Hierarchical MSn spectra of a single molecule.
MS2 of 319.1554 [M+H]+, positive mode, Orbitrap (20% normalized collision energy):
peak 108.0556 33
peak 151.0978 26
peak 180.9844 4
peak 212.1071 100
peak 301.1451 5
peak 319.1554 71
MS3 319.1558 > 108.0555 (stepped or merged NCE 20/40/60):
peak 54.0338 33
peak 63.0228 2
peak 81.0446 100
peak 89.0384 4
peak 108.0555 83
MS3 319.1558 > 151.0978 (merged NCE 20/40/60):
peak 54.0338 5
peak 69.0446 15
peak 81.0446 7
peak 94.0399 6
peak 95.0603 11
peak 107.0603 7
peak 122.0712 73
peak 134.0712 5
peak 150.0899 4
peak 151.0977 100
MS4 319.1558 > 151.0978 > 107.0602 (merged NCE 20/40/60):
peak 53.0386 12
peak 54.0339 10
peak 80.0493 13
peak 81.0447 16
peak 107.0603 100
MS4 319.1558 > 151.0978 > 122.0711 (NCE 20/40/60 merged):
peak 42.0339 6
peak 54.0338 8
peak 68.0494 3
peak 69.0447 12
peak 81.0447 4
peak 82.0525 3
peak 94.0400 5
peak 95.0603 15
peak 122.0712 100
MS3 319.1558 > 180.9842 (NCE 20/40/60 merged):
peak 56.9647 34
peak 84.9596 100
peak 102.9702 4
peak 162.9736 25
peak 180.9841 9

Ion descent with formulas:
C19H19N4O+ -(C14H13NO)-> C5H6N3+
C19H19N4O+ -(C12H8O)-> C7H11N4+ -(CH4N2)-> C6H7N2+
C19H19N4O+ -(C12H8O)-> C7H11N4+ -(CH3N)-> C6H8N3+
1. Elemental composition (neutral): C19H18N4O
2. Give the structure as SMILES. O=C(Cc1cccc2ccccc12)NCCn1ccn2nccc12
